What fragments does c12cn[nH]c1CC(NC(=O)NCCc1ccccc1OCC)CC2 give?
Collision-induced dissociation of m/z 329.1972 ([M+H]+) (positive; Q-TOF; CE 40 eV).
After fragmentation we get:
77.039	4
91.055	3
93.070	6
94.066	3
103.055	7
105.071	5
107.050	2
121.066	100
121.077	29
149.097	27
CCS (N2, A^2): 179.2
